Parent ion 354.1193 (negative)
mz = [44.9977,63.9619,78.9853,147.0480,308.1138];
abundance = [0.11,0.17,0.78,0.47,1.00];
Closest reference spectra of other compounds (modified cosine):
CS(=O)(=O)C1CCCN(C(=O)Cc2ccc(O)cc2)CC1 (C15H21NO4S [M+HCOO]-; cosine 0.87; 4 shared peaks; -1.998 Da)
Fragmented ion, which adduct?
[M+HCOO]-
Monoisotopic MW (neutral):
309.1210
Formula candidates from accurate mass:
C13H21F2NO3S (+0.2 ppm), C14H14F3N5 (+3.1 ppm), C12H20FNO7 (-4.2 ppm); 15 CHNOPSFCl formulas within 5 ppm
Elemental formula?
C13H21F2NO3S
What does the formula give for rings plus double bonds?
3
What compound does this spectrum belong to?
2-(cyclopentanesulfonyl)-N-(4,4-difluorocyclohexyl)acetamide
Structure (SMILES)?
O=C(CS(=O)(=O)C1CCCC1)NC1CCC(F)(F)CC1
Instrument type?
Orbitrap ID-X
Collision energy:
merged NCE 15/20/60
